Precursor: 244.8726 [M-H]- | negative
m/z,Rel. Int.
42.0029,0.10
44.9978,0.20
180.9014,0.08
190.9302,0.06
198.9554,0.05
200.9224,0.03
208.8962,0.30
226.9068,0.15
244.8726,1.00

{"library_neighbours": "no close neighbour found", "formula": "C6H2Cl4O2", "rdbe": "4", "class": "Phenols / Benzenediols", "smiles": "Oc1c(O)c(Cl)c(Cl)c(Cl)c1Cl", "name": "Tetrachlorocatechol", "instrument": "Orbitrap ID-X", "collision_energy": "30% (normalized)"}
